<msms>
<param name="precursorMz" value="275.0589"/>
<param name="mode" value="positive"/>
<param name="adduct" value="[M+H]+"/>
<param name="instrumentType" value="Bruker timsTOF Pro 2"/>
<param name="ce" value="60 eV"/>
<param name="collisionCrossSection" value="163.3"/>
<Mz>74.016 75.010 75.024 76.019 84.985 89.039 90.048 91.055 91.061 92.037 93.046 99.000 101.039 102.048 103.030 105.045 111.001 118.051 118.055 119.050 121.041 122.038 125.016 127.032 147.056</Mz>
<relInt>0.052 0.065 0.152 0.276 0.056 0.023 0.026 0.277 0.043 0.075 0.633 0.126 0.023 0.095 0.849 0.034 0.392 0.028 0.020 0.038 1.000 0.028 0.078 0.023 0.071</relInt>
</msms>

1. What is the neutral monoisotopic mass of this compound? 274.0509
2. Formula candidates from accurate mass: C14H11ClN2O2 (+2.6 ppm), C8H12F2O8 (+5.8 ppm), C7H13F3N4S2 (-6.4 ppm), C10H17Cl2FO3 (-8.2 ppm), C10H15N2O3PS (-9.0 ppm); 45 CHNOPSFCl formulas within 10 ppm
3. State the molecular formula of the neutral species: C14H11ClN2O2
4. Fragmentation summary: 111.001 C6H4Cl+, 103.030 C6H3N2+, 93.046 C5H5N2+
5. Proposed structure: N#Cc1cccn(CCOc2ccc(Cl)cc2)c1=O
